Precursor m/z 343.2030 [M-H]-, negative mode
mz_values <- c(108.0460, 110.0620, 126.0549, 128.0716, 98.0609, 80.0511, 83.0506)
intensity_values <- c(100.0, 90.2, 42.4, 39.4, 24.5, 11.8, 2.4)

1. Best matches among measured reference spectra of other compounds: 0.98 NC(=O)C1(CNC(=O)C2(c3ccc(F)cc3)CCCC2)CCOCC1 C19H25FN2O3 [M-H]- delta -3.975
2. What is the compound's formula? C20H28N2O3
3. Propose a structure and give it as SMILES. Cc1cccc(C2(C(=O)NCC3(C(N)=O)CCOCC3)CCCC2)c1
4. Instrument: Bruker timsTOF Pro 2
5. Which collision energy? 60 eV
6. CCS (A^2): 185.2
